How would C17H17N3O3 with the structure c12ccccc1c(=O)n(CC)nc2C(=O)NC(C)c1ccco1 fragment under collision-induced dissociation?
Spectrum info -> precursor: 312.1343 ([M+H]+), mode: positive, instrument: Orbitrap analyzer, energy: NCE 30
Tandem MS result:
95.0489 100 C6H7O+
190.0613 16 C9H8N3O2+
191.0459 11
218.0926 24 C11H12N3O2+
